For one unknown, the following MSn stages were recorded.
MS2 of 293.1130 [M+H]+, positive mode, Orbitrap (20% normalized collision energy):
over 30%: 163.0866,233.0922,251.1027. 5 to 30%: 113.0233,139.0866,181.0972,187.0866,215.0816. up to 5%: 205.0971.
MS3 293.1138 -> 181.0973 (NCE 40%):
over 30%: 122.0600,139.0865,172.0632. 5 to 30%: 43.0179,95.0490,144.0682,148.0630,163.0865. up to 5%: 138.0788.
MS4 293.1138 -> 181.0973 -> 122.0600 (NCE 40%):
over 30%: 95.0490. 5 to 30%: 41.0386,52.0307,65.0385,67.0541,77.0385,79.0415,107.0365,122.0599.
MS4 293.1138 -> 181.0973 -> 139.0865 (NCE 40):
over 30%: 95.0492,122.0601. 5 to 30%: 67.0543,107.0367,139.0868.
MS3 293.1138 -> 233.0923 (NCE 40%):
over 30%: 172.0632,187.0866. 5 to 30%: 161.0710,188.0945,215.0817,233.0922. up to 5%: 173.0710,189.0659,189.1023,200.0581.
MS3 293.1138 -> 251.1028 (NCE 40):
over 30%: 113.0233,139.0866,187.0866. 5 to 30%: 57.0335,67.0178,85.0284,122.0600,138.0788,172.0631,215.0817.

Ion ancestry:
C14H17N2O5+ -(C5H4O3)-> C9H13N2O2+ -(C2H5NO)-> C7H8NO+
C14H17N2O5+ -(C5H4O3)-> C9H13N2O2+ -(C2H2O)-> C7H11N2O+
C14H17N2O5+ -(C2H4O2)-> C12H13N2O3+
C14H17N2O5+ -(C2H2O)-> C12H15N2O4+
Q: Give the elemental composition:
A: C14H16N2O5
Q: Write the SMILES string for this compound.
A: COc1ccc(NC(C)=O)c(NC(=O)C2CC2C(=O)O)c1
